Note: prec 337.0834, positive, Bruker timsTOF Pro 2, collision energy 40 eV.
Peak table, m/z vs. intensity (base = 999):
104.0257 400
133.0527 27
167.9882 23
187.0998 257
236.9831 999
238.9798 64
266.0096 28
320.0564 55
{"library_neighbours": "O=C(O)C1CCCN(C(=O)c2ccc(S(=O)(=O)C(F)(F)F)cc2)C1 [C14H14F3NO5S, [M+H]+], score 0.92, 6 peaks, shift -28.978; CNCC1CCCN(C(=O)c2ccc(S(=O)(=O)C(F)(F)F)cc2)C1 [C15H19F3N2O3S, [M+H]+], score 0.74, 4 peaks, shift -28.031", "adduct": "[M+H]+", "candidate_formulas": "C13H15F3N2O3S (+1.7 ppm), C10H14ClFN6O4 (+3.6 ppm), C8H18F2N4O4S2 (+7.1 ppm); 105 CHNOPSFCl formulas within 10 ppm", "formula": "C13H15F3N2O3S", "fragments": "320.0564 C13H13F3NO3S+, 236.9831 C8H4F3O3S+, 104.0257 C7H4O+", "neutral_losses": "H3N (ammonia) to 320.0564", "smiles": "NC1CCCN(C(=O)c2ccc(S(=O)(=O)C(F)(F)F)cc2)C1"}
